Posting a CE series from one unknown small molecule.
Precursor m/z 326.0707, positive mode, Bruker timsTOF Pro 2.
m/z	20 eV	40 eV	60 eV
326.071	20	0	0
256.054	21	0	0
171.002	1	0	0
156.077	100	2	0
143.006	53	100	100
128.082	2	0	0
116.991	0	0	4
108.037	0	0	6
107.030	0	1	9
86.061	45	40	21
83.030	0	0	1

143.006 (C7H5ClF+) becomes the base peak at high energy, while 156.077 (C6H10N3O2+) holds that role at low energy.
{"adduct": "[M+H]+", "fragments": "256.054 C12H12ClFNO2+; 156.077 C6H10N3O2+; 143.006 C7H5ClF+; 86.061 C4H8NO+", "formula": "C14H13ClFN3O3", "name": "2-(2-chloro-6-fluorophenyl)-1-[3-(1,2,4-oxadiazol-3-yl)morpholin-4-yl]ethan-1-one", "smiles": "O=C(Cc1c(F)cccc1Cl)N1CCOCC1c1ncon1"}
